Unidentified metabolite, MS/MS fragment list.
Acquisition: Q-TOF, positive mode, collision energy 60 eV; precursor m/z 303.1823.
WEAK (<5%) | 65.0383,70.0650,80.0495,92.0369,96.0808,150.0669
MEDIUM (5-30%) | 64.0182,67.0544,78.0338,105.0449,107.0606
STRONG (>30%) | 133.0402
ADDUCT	[M+H]+
FORMULA	C16H22N4O2
GROUPS	amide; alcohol; tertiary amine; nitrile; pyrrolidine
SMILES	Cn1c(C#N)ccc1C(=O)NC1CCCC1N1CCC(O)C1
